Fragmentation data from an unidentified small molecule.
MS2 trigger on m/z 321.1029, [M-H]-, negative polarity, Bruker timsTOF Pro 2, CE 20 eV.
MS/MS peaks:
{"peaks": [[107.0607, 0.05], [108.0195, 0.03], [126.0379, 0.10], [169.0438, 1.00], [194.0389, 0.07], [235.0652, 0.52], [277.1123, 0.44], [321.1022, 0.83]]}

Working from [M-H]-: M = 321.1029 + 1.0073 = 322.1102 Da.
Of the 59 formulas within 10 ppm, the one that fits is C14H18N4O3S (+0.7 ppm, RDBE 8).
Fragment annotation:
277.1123 C13H17N4OS-, loss of carbon dioxide (CO2)
235.0652 C10H11N4OS-, loss of C4H6O2
169.0438 C7H9N2OS-, loss of C7H8N2O2
126.0379 C6H8NS-, loss of C8H9N3O3
108.0195 C4H2N3O-, loss of C10H15NO2S
107.0607 C6H7N2-, loss of C8H10N2O3S
For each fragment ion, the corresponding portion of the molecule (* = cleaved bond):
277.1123 *C(C)(C)n1ccc(NC(=O)c2sc(CC)nc2C)n1
235.0652 *n1ccc(NC(=O)c2sc(CC)nc2C)n1
169.0438 *NC(=O)c1sc(CC)nc1C
126.0379 *c1sc(CC)nc1C
The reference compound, CCc1nc(C)c(C(=O)Nc2ccn(C(C)(C)C(=O)O)n2)s1, has the formula C14H18N4O3S.
